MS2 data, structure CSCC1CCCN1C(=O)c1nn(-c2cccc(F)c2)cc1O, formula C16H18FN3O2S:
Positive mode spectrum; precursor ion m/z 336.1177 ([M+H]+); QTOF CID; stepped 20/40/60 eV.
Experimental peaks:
84.081 7 C5H10N+
95.030 12 C6H4F+
122.040 15
123.038 2
132.085 4 C6H14NS+
150.035 4
205.041 100 C10H6FN2O2+
234.068 20 C11H9FN3O2+
288.115 25 C15H15FN3O2+
336.118 11 C16H19FN3O2S+
CCS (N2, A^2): 178.4
